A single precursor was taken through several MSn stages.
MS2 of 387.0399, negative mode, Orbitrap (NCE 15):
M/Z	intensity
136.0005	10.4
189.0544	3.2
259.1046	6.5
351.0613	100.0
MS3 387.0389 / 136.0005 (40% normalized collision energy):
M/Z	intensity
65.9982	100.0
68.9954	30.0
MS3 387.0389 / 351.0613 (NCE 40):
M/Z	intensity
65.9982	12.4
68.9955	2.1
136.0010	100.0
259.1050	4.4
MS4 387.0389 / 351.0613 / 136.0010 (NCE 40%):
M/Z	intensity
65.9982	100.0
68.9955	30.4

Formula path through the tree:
C13H15ClF3N2O4S-, minus C9H14ClNO3S gives C4HF3NO-
C13H15ClF3N2O4S-, minus ClH gives C13H14F3N2O4S-, minus C9H13NO3S gives C4HF3NO-
{"adduct": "[M+Cl]-", "formula": "C13H15F3N2O4S", "name": "N-(3-METHYLBUTYL)-5-[5-(TRIFLUOROMETHYL)-1,2-OXAZOL-3-YL]FURAN-2-SULFONAMIDE", "smiles": "CC(C)CCNS(=O)(=O)c1ccc(-c2cc(C(F)(F)F)on2)o1"}
